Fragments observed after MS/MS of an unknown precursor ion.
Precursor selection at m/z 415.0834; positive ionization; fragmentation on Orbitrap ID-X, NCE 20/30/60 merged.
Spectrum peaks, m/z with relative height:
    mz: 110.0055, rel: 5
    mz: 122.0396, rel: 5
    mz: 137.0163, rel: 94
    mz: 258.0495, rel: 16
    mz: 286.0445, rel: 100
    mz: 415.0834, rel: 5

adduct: [M+H]+
formula: C20H13F3N4OS
smiles: O=C(CSc1nccn2nc(-c3ccc(F)cc3)cc12)Nc1ccc(F)cc1F
name: N-(2,4-difluorophenyl)-2-{[2-(4-fluorophenyl)pyrazolo[1,5-a]pyrazin-4-yl]sulfanyl}acetamide
